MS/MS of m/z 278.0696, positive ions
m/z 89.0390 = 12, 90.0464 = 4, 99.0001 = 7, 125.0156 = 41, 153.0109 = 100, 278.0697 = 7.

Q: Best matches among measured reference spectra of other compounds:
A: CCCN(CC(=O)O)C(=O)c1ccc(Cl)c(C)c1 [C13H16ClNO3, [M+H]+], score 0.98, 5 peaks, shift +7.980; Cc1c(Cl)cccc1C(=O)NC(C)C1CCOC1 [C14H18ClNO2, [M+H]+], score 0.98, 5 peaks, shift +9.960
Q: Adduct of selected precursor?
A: [M+H]+
Q: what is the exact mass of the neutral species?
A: 277.0618
Q: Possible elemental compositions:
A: C10H15NO6S (+1.1 ppm), C13H12ClN3O2 (+1.9 ppm), C8H17F2NO3S2 (+1.9 ppm), C6H14F3N5S2 (-7.0 ppm), C8H12FN5O3S (-7.8 ppm); 38 CHNOPSFCl formulas within 10 ppm
Q: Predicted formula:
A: C13H12ClN3O2
Q: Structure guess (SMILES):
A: c1ccc(C)c(Cl)c1C(=O)Nc1cc(C)[nH]c(=O)n1
Q: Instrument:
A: Bruker timsTOF Pro 2
Q: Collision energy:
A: stepped 20/40/60 eV
Q: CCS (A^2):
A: 161.8
